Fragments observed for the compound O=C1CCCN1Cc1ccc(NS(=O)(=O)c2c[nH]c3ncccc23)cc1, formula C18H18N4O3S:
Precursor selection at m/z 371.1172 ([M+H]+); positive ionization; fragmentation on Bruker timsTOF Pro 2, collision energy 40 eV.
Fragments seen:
+++, >30%: m/z 106.066 [C7H8N+] 181.007 [C7H5N2O2S+]
++, 5-30%: m/z 98.061 [C5H8NO+] 133.041
+, <5%: m/z 77.040 [C6H5+] 117.045 [C7H5N2+] 222.104
Collision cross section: 177.7
